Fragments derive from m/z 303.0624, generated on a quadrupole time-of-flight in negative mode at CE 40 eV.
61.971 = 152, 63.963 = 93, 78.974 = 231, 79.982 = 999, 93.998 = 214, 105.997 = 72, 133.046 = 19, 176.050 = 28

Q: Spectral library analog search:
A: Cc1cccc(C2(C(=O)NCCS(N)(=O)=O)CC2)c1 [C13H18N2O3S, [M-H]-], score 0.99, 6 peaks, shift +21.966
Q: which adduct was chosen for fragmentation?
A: [M-H]-
Q: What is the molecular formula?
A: C12H14F2N2O3S
Q: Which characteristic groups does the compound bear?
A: amide; sulfonamide; benzene ring; aryl fluoride
Q: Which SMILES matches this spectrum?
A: NS(=O)(=O)CCNC(=O)C1CC1c1cc(F)ccc1F
